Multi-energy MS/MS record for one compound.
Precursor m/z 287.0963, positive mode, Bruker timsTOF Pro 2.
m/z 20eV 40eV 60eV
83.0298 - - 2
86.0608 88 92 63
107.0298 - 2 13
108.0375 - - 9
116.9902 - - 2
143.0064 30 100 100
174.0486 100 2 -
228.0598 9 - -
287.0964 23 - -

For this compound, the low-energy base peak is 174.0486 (C8H10ClFN+) and the high-energy base peak is 143.0064 (C7H5ClF+).
{"adduct": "[M+H]+", "fragments": "174.0486 C8H10ClFN+, 143.0064 C7H5ClF+, 107.0298 C7H4F+, 86.0608 C4H8NO+", "formula": "C13H16ClFN2O2", "smiles": "CN(Cc1ccc(F)cc1Cl)C(=O)C1COCCN1"}
